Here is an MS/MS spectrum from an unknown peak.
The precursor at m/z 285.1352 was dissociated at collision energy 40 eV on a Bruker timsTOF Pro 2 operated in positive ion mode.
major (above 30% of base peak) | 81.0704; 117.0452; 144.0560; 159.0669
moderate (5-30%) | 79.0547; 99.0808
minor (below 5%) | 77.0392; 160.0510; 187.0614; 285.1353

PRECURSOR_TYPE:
[M+H]+
Which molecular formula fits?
C15H16N4O2
SMILES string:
CC1(C)CCC(c2nc(-c3nccc4[nH]ccc34)no2)O1
